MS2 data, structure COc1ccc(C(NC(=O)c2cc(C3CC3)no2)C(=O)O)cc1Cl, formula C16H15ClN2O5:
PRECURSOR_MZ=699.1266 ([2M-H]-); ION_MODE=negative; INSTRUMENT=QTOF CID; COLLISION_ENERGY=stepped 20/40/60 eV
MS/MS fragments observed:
136.0396 <0.15>
136.0473 <0.03>
238.0271 <0.22>
305.0700 <1.00>
349.0598 <0.44>
